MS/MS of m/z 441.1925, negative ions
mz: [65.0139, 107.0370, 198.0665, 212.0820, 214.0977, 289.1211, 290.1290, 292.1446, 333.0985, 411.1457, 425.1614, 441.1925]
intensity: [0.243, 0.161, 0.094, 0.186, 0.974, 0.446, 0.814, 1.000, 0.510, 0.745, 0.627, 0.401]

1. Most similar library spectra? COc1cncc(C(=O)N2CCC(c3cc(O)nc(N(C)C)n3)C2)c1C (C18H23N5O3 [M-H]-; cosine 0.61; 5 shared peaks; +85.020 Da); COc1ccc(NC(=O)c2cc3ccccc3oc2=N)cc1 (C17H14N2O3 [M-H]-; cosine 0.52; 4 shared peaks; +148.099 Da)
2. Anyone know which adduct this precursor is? [M-H]-
3. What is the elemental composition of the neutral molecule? C26H26N4O3
4. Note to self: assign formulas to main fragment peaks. 425.1614 C25H21N4O3-, 411.1457 C24H19N4O3-, 292.1446 C18H18N3O-, 290.1290 C18H16N3O-, 214.0977 C12H12N3O-, 212.0820 C12H10N3O-, 198.0665 C11H8N3O-, 65.0139 C3HN2-
5. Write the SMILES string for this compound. COc1cccc(NC(=O)c2cnn3c2NC2=C(C(=O)CC(C)(C)C2)C3c2ccccc2)c1
6. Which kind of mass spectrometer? Orbitrap ID-X
7. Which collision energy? 60% (normalized)
